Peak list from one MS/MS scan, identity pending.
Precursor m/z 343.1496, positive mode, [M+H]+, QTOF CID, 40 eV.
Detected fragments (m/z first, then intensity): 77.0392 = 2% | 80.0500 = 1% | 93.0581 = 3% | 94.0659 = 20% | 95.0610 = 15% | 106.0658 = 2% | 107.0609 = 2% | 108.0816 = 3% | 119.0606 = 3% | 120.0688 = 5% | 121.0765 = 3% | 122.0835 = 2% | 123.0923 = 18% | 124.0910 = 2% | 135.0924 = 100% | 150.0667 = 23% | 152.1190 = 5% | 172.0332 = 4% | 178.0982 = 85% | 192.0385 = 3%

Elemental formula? C14H17F3N6O
Structure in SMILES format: Cn1cc(NC(=O)NCc2cc(C3CC3)nn2C)c(C(F)(F)F)n1
